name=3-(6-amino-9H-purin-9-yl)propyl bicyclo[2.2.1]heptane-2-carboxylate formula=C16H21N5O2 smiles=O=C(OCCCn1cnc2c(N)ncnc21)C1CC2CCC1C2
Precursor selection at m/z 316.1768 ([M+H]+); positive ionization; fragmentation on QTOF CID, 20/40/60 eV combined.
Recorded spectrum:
tall (30-100%):
95.086 [C7H11+] 194.104 [C8H12N5O+] 316.178 [C16H22N5O2+]
medium (5-30%):
123.081 [C8H11O+] 136.062 [C5H6N5+] 176.094 [C8H10N5+] 181.123 [C11H17O2+]
short (0-5%):
67.055 [C5H7+] 93.070 [C7H9+] 119.036 [C5H3N4+] 148.062 [C6H6N5+]
